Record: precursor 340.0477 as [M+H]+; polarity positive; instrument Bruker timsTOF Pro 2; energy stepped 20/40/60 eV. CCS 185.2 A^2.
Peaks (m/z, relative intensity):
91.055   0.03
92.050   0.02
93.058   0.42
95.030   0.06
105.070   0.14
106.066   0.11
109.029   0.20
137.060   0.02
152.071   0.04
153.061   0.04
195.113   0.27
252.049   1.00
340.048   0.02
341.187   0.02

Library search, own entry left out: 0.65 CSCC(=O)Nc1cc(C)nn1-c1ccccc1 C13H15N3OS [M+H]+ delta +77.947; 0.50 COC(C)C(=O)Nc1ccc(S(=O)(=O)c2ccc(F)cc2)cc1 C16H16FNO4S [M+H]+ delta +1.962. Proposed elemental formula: C15H14FNO3S2. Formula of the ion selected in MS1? C15H15FNO3S2+. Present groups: amide, sulfone, thioether, benzene ring, aryl fluoride. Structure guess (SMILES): Fc1ccc(S(=O)(=O)c2ccc(NC(=O)CSC)cc2)cc1. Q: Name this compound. N-[4-(4-fluorobenzenesulfonyl)phenyl]-2-(methylsulfanyl)acetamide.
